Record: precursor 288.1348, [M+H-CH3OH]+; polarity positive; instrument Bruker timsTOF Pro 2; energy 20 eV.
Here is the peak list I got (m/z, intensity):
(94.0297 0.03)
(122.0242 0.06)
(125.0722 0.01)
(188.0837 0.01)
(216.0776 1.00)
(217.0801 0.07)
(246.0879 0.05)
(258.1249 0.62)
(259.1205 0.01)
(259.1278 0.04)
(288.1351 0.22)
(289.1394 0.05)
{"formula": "C16H21N3O4", "precursor_ion": "C15H18N3O3+", "fragments": "258.1249 C14H16N3O2+; 216.0776 C11H10N3O2+; 122.0242 C6H4NO2+", "smiles": "COC1(c2noc(-c3ncccc3OC(C)C)n2)CCOCC1"}
